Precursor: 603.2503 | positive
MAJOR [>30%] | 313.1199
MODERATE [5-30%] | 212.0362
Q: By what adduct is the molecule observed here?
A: [2M+Na]+
Q: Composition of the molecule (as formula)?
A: C12H22N2O4S
Q: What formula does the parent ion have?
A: C24H44N4NaO8S2+
Q: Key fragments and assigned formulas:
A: 212.0362 C7H11NNaO3S+
Q: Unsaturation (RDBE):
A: 3
Q: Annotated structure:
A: C1CCCS(=O)(=O)C1CNC(=O)N1CCOCC1C
Q: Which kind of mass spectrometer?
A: Bruker timsTOF Pro 2
Q: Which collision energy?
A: stepped 20/40/60 eV
Q: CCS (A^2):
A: 236.7
